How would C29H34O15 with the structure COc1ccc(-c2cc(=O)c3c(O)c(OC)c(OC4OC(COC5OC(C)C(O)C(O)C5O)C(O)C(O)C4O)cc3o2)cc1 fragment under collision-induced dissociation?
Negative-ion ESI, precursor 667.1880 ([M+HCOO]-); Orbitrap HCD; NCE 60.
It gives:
```
255.029/38
283.023/999
297.039/27 "C16H9O6-"
298.047/761 "C16H10O6-"
313.070/47 "C17H13O6-"
```
